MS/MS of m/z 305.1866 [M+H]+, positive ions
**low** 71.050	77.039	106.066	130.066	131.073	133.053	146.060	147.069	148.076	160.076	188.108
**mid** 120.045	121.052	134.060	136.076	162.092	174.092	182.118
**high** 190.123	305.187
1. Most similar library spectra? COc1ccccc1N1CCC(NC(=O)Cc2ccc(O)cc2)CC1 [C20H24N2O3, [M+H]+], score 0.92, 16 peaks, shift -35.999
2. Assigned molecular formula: C17H24N2O3
3. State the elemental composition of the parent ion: C17H25N2O3+
4. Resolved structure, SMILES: c1(OC)ccccc1N1CCC(NC(=O)C2CCCO2)CC1
5. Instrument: Bruker timsTOF Pro 2
6. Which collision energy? 20/40/60 eV combined
7. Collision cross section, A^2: 172.2
